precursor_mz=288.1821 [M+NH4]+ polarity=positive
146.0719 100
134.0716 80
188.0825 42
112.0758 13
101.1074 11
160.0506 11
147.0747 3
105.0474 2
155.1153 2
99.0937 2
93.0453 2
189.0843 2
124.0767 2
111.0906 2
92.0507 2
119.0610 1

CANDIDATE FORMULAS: C15H18N4O (+0.8 ppm), C7H22N6O3S (+3.2 ppm), C10H24FN2O3P (-9.6 ppm); 16 CHNOPSFCl formulas within 10 ppm
FORMULA: C15H18N4O
FRAGMENTS: 146.0719 C8H8N3+, 134.0716 C7H8N3+
GROUPS: phenol, secondary amine, benzene ring, piperazine, pyrimidine
SMILES: Cc1cncnc1N1CCNC(c2ccc(O)cc2)C1
INSTRUMENT: Bruker timsTOF Pro 2
COLLISION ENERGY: 40 eV
CCS: 168.9
